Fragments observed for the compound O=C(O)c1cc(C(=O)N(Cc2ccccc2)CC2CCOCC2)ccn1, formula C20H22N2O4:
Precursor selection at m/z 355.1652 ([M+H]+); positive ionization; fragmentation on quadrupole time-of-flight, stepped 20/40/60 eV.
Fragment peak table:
mass	Height	annotation
355.1655	0.277	C20H23N2O4+
337.1554	0.044	C20H21N2O3+
309.1599	0.064	C19H21N2O2+
223.0872	0.026	C14H11N2O+
197.0718	0.021	C12H9N2O+
182.0604	0.045
168.0813	0.125	C12H10N+
167.0738	0.096	C12H9N+
154.0657	0.043	C11H8N+
127.0547	0.027	C10H7+
91.0548	1.000	C7H7+
CCS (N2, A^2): 189.1
